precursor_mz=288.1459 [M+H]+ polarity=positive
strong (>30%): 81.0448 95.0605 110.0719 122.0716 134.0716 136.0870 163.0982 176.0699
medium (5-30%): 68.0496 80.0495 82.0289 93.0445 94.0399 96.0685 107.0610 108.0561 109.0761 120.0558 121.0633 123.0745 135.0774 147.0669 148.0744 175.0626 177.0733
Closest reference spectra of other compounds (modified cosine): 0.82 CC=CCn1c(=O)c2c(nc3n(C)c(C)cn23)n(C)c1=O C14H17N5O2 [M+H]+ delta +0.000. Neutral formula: C14H17N5O2. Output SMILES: O=c1c2c(nc3[nH]c(C)c(C)n32)n(C)c(=O)n1CC=CC. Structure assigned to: 3-(but-2-en-1-yl)-1,6,7-trimethyl-1H,2H,3H,4H,8H-imidazo[1,2-g]purine-2,4-dione. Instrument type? Bruker timsTOF Pro 2. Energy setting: 60 eV. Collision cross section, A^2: 169.1.
